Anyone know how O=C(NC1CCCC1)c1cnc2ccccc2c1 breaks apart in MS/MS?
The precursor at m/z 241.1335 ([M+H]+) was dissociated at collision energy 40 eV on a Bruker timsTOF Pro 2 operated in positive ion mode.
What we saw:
LARGE: [128.050,130.066,146.060,158.061,173.072]
MEDIUM: [103.055]
SMALL: [84.081,241.134]
CCS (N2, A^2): 162.1
